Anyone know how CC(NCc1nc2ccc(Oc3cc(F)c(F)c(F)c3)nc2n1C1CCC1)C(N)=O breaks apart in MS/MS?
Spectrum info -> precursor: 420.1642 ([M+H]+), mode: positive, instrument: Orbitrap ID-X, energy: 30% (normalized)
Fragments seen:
202.0973 2 C11H12N3O+
278.0539 10 C13H7F3N3O+
332.1006 100 C17H13F3N3O+
375.1430 5 C19H18F3N4O+
